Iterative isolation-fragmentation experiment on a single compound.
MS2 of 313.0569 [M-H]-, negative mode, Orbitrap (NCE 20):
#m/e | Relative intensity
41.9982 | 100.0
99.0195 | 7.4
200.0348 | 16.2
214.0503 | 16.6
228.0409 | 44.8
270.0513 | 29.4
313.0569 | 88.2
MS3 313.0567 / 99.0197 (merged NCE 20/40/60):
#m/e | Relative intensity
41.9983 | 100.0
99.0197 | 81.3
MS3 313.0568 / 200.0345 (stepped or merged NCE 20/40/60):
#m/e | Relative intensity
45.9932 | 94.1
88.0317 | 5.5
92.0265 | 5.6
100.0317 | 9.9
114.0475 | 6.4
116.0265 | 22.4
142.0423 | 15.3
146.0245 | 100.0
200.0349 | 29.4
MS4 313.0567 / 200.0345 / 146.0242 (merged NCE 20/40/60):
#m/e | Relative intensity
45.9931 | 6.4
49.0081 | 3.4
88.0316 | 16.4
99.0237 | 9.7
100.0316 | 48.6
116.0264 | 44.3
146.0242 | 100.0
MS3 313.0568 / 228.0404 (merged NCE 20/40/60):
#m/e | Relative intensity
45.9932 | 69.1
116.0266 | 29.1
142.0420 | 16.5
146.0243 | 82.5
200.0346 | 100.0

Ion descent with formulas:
C14H9N4O5-, minus C11H6N2O3 gives C3H3N2O2-
C14H9N4O5-, minus C3H3N3O2 gives C11H6NO3-, minus C3H2O gives C8H4NO2-
C14H9N4O5-, minus C3H3NO2 gives C11H6N3O3-
Chemical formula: C14H10N4O5
Superclass/class: Azolidines / Imidazolidines
Structure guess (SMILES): O=C1CN(N=Cc2ccc(-c3ccc([N+](=O)[O-])cc3)o2)C(=O)N1
Common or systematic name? dantrolene
